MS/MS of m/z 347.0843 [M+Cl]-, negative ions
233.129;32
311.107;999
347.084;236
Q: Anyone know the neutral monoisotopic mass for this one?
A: 312.1144
Q: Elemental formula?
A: C14H20N2O4S
Q: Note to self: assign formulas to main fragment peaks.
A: 311.107 C14H19N2O4S-, 233.129 C13H17N2O2-
Q: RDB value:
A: 6
Q: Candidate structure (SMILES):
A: COc1ccccc1NC(=O)C1CCCN(S(C)(=O)=O)C1
Q: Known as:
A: N-(2-methoxyphenyl)-1-(methylsulfonyl)piperidine-3-carboxamide
Q: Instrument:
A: Orbitrap ID-X
Q: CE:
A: 20% (normalized)
